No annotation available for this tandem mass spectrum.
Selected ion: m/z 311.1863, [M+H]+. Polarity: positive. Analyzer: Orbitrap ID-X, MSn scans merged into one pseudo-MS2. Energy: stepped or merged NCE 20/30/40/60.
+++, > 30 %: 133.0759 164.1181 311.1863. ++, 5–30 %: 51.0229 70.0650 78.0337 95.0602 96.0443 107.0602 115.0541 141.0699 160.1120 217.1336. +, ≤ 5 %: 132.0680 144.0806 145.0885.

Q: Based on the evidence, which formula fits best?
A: C18H22N4O
Q: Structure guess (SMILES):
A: Cc1ccc(NC(=O)N(C)C2CN(c3ccccn3)C2)cc1C
